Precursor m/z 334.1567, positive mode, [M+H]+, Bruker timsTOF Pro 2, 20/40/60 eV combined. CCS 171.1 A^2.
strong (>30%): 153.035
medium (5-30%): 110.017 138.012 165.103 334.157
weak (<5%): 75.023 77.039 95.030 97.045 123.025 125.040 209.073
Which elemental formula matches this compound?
C17H20FN3O3
Elucidated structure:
COc1cccc(F)c1C(=O)NC1CCC(Cc2nnc(C)o2)C1
